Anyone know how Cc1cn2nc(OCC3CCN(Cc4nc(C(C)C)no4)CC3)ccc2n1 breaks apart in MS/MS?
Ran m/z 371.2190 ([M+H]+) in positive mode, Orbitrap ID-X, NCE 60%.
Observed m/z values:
strong (>30%): 180.1132 [C9H14N3O+]
medium (5-30%): 110.0963 [C7H12N+] 222.1603 [C12H20N3O+]
weak (<5%): 98.0963 [C6H12N+] 69.0697 [C5H9+]
